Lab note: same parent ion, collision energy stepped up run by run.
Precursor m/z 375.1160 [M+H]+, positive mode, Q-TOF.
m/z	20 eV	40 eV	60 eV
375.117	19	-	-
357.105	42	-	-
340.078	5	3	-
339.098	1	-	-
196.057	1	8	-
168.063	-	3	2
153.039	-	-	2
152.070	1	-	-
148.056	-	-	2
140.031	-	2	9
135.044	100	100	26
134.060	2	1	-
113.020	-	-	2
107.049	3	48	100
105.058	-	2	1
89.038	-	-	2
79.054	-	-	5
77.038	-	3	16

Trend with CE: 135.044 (C8H7O2+) dominant early, 107.049 (C7H7O+) dominant late.
Fragments: 357.105 C19H15F2N2O3+, 135.044 C8H7O2+, 107.049 C7H7O+, 77.038 C6H5+
Formula: C19H16F2N2O4
Smiles: O=C(O)c1ccc(CNC(=O)C2CCN(c3ccc(F)c(F)c3)C2=O)cc1
